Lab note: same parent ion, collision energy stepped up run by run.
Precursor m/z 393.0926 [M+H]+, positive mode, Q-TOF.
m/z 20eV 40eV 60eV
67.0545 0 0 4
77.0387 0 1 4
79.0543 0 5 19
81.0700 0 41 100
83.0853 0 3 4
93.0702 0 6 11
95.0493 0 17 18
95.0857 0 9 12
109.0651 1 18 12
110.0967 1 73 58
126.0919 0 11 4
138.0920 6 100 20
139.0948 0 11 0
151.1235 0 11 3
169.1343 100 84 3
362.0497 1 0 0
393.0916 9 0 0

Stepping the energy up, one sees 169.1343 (C9H17N2O+) lose its lead to 81.0700 (C6H9+).
FRAGMENTS: 169.1343 C9H17N2O+; 151.1235 C9H15N2+; 138.0920 C8H12NO+; 126.0919 C7H12NO+; 110.0967 C7H12N+; 109.0651 C7H9O+; 95.0857 C7H11+; 95.0493 C6H7O+
FORMULA: C17H21BrN4O2
SMILES: n1nc(-c2ccccc2Br)oc1CNC1CCCCC1C(=O)NC
